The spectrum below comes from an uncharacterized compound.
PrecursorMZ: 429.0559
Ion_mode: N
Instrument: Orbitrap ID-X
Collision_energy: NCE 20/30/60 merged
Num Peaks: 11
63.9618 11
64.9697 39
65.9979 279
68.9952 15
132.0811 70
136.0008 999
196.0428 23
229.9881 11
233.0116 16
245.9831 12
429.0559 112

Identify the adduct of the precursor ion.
[M-H]-
Assign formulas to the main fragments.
65.9979 C3NO-, 64.9697 HO2S-
Which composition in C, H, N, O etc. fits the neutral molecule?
C18H17F3N2O3S2
Structural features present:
sulfonamide; benzene ring; thiophene; trifluoromethyl
Proposed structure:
Cc1sc(-c2cc(C(F)(F)F)on2)cc1S(=O)(=O)NCC(C)c1ccccc1
Chemical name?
2-methyl-N-(2-phenylpropyl)-5-[5-(trifluoromethyl)-1,2-oxazol-3-yl]thiophene-3-sulfonamide
